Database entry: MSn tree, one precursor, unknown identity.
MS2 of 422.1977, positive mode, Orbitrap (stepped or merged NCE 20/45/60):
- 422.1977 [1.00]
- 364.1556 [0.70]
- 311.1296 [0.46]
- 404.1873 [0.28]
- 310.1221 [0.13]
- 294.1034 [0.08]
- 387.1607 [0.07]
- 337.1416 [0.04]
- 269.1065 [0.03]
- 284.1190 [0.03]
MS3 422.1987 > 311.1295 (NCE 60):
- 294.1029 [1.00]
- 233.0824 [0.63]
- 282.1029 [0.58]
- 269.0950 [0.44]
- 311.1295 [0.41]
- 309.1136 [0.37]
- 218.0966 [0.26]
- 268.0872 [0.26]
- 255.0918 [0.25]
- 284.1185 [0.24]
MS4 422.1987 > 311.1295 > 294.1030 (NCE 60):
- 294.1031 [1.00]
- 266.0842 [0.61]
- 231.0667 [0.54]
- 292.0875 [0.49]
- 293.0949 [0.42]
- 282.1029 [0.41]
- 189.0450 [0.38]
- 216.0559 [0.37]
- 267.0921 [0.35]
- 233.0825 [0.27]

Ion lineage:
C26H24N5O+ -(C6H9NO)-> C20H15N4+ -(H3N)-> C20H12N3+
ADDUCT	[M+H]+
FORMULA	C26H23N5O
CLASS	Phenylquinolines
SMILES	CC1(O)CC(c2nc(-c3ccc4ccc(-c5ccccc5)nc4c3)c3c(N)nccn23)C1
NAME	Linsitinib
